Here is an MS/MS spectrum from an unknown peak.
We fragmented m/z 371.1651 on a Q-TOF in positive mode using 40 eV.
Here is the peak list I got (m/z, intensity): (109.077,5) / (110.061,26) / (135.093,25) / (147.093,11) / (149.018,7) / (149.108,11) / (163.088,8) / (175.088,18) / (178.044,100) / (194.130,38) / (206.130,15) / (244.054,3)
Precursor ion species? [M+H]+
Monoisotopic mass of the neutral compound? 370.1576
Calculated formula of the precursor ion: C18H23N6OS+
Major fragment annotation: 206.130 C11H16N3O+; 194.130 C10H16N3O+; 178.044 C8H8N3S+; 175.088 C10H11N2O+; 149.108 C9H13N2+; 147.093 C9H11N2+; 135.093 C8H11N2+; 110.061 C6H8NO+
m/z 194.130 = C10H16N3O+
Which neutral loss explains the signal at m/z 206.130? C7H7N3S
Formula: C18H22N6OS
Q: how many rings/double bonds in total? 11
List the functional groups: lactam; thiophene; pyrazole; pyrimidine
Write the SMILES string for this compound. Cc1cc2c(NCC3CC(=O)N(C)C3c3cnn(C)c3C)ncnc2s1
